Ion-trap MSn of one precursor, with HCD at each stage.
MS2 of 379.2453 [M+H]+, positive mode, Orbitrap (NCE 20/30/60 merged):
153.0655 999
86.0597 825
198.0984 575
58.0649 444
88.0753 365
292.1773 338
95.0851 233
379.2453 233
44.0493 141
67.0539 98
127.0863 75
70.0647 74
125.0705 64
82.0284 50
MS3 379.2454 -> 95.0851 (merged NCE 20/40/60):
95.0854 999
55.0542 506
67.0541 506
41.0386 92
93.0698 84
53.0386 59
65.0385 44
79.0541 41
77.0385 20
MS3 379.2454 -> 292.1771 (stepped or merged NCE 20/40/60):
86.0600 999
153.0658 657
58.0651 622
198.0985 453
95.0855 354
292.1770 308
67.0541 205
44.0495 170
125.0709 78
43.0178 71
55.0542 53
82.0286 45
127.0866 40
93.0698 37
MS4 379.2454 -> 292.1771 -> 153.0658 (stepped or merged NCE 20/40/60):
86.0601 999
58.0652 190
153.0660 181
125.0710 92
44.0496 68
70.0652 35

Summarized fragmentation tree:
C18H31N6O3+ -(C11H20N6O3)-> C7H11+
C18H31N6O3+ -(C4H9NO)-> C14H22N5O2+ -(C7H13N3)-> C7H9N2O2+
1. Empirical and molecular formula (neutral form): C18H30N6O3
2. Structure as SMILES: CN(C)C(=O)Cn1cc(C(=O)NCC2(N3CCOCC3)CCCCC2)nn1
